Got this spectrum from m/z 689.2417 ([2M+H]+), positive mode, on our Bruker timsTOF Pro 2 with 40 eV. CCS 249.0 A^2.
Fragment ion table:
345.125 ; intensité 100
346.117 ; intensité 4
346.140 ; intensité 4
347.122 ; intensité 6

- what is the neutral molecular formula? C16H19F3N2OS
